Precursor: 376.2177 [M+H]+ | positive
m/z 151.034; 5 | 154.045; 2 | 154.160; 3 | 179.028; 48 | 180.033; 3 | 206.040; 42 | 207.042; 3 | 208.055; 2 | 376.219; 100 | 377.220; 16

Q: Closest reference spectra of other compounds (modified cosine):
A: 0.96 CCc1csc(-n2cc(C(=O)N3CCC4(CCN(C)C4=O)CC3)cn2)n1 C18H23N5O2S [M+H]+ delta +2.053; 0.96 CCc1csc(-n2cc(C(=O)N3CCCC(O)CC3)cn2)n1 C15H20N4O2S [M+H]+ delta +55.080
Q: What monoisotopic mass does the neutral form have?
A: 375.2093
Q: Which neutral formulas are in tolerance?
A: C19H29N5OS (+3.0 ppm), C17H31FN3O3P (+4.6 ppm), C16H27F2N5O3 (+5.9 ppm); 39 CHNOPSFCl formulas within 10 ppm
Q: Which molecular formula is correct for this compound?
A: C19H29N5OS
Q: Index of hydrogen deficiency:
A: 8
Q: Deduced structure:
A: CCc1csc(-n2cc(C(=O)NCC3CCCN(CC(C)C)C3)cn2)n1
Q: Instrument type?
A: Bruker timsTOF Pro 2
Q: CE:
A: 20/40/60 eV combined
Q: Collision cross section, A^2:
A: 205.4
